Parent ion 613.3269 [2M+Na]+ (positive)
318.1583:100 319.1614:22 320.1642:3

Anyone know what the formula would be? C18H21N3O
Which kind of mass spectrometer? Bruker timsTOF Pro 2
Collision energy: 20 eV
CCS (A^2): 249.8
